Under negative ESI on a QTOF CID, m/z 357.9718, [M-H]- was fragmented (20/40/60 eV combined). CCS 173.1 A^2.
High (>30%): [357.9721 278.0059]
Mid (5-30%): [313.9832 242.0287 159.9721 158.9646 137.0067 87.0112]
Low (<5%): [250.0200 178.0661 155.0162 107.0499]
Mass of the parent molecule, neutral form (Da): 358.9786. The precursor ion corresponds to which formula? C14H10Cl2NO4S-. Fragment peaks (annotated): 313.9832 C13H10Cl2NO2S-; 278.0059 C13H9ClNO2S-; 158.9646 C6H3Cl2N-. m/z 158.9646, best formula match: C6H3Cl2N-. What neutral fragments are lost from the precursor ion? CO2 (carbon dioxide) to 313.9832. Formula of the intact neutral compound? C14H11Cl2NO4S. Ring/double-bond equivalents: 9. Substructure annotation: carboxylic acid, aniline nitrogen, sulfonamide, benzene ring, aryl chloride. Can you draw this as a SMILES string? Cc1ccccc1S(=O)(=O)Nc1cc(Cl)c(Cl)c(C(=O)O)c1. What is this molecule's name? 2,3-dichloro-5-(2-methylbenzenesulfonamido)benzoic acid.
